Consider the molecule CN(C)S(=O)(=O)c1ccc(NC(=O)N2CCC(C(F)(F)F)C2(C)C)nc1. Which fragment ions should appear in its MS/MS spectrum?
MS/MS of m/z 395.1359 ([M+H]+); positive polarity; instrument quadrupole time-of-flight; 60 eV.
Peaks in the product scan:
78.0342  5% [C5H4N+]; 83.0733  3% [C5H9N+]; 91.0358  3% [C4H5F2+]; 94.0531  7% [C5H6N2+]; 95.0604  4% [C5H7N2+]; 109.0440  9%;
111.0592  12%; 120.0323  10% [C6H4N2O+]; 121.0397  8% [C6H5N2O+]; 128.0876  9% [C7H11FN+]; 131.0673  3% [C7H9F2+]; 132.0628  16% [C6H8F2N+];
137.0354  5%; 152.0691  100% [C6H9F3N+]; 185.0024  4% [C6H5N2O3S+]; 228.0447  3%
